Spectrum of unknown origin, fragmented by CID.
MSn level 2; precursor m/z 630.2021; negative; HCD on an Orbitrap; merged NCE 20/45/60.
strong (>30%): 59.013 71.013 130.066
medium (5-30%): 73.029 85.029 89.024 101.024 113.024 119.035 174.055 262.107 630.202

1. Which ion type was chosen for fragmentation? [M-H]-
2. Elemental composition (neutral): C27H37NO16
3. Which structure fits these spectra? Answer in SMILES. O=C(O)Cc1cn(C2OCC(OC3OC(CO)C(O)C(O)C3O)C(O)C2OC2OC(CO)C(O)C(O)C2O)c2ccccc12
